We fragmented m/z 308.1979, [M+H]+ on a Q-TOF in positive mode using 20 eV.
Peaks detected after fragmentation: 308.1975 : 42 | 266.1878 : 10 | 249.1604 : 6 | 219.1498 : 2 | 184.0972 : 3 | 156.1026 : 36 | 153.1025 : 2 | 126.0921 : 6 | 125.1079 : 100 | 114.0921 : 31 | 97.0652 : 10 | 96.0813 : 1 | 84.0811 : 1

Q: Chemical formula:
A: C16H25N3O3
Q: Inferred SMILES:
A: n1c(C2CCCCC2)noc1C(NC(C)=O)C1CCOCC1
